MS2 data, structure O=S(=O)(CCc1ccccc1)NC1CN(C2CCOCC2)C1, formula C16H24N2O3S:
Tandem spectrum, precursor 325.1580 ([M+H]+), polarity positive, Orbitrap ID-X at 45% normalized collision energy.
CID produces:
dominant: 105.069 [C8H9+]
intermediate: 70.065 [C4H8N+]	114.091 [C6H12NO+]
minor: 67.054 [C5H7+]	79.054 [C6H7+]	96.080 [C6H10N+]
